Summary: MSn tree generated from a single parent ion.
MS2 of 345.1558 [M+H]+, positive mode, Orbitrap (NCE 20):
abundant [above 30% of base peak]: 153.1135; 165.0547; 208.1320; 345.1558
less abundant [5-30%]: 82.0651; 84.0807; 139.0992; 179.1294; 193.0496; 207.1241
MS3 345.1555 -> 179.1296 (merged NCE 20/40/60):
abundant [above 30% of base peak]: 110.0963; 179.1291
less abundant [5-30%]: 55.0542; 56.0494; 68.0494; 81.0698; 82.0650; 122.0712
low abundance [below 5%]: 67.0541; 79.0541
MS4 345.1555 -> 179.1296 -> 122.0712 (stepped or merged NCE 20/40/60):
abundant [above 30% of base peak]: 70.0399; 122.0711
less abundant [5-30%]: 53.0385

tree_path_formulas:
C17H21N4O4+ -(C8H6O4)-> C9H15N4+ -(C3H7N)-> C6H8N3+
FORMULA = C17H20N4O4
SMILES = CC(Oc1ccc2c(c1)OCO2)C(=O)N1CCC(n2nccn2)CC1
